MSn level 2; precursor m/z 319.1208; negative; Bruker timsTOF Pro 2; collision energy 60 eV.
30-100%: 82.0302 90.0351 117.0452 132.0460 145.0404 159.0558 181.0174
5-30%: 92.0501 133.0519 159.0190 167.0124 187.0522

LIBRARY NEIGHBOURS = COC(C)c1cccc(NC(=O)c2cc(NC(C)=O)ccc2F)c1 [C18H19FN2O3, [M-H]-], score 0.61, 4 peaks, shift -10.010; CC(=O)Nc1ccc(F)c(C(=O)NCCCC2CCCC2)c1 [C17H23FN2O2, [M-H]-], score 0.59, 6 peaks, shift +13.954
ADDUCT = [M-H]-
FORMULA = C17H21ClN2O2
GROUPS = amide; benzene ring; aryl chloride
SMILES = CC(=O)Nc1ccc(Cl)c(C(=O)NCCC2=CCCCC2)c1
